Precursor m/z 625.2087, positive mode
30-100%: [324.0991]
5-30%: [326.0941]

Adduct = [2M+Na]+
Formula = C12H19N3O4S
Instrument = Bruker timsTOF Pro 2
Collision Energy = 40 eV
Ccs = 233.5
